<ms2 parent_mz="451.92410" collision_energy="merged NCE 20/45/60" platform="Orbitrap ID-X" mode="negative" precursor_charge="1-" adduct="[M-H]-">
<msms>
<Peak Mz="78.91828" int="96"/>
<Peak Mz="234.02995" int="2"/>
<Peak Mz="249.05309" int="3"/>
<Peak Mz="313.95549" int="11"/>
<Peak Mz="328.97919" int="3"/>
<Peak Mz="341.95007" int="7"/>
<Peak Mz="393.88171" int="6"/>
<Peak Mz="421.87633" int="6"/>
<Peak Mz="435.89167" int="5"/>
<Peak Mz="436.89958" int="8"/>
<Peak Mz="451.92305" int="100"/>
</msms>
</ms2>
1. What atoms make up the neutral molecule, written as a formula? C16H13Br2N3O3
2. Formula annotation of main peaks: 436.89958 C15H9Br2N3O3-; 393.88171 C13H6Br2N3O2-; 78.91828 Br-
3. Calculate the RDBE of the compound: 11
4. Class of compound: Diazanaphthalenes / Benzodiazines
5. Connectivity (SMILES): N(c1cc(Br)c(O)c(Br)c1)c1ncnc2cc(OC)c(OC)cc12
6. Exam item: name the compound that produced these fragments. WHI-P97
